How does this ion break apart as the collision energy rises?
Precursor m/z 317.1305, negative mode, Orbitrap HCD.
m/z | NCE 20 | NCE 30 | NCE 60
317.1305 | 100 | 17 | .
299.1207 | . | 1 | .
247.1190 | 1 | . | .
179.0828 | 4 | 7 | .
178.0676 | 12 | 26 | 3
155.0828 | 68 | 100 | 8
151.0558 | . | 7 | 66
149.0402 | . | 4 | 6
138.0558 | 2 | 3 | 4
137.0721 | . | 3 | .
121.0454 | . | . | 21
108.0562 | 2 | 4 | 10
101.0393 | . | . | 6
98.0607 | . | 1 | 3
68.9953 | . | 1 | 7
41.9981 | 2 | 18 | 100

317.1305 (C17H18FN2O3-) rules the low-energy spectrum, and 41.9981 (CNO-) rules the high-energy one.
Precursor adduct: [M-H]-. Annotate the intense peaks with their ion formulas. 178.0676 C10H9FNO-; 155.0828 C7H11N2O2-; 121.0454 C8H6F-; 41.9981 CNO-. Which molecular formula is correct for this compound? C17H19FN2O3. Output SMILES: Cc1c(CNC(=O)C2CCN(C)C(=O)C2)oc2ccc(F)cc12.
